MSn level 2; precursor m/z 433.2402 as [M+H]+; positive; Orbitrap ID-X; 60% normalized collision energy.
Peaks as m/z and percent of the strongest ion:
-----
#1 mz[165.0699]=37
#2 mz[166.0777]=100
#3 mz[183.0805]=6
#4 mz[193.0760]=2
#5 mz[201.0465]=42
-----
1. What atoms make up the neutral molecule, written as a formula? C28H33ClN2
2. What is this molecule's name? Buclizine
3. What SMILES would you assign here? CC(C)(C)c1ccc(CN2CCN(C(c3ccccc3)c3ccc(Cl)cc3)CC2)cc1
